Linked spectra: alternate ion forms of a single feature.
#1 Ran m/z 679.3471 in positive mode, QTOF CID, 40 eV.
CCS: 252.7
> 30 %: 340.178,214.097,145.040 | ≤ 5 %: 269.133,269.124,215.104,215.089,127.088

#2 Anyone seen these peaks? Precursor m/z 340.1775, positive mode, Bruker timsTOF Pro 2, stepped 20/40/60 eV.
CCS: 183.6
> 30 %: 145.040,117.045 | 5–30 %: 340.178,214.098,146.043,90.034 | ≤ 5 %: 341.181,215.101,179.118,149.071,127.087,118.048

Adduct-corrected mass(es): 339.1699 from 679.3471 as [2M+H]+; 339.1702 from 340.1775 as [M+H]+.
Formula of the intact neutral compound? C18H21N5O2. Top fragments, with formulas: from the [2M+H]+ precursor, 340.178 C18H22N5O2+; 214.097 C12H12N3O+; 145.040 C8H5N2O+. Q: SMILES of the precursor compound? COc1c(C2CCCN2C(=O)c2cccc3[nH]ncc23)c(C)nn1C.
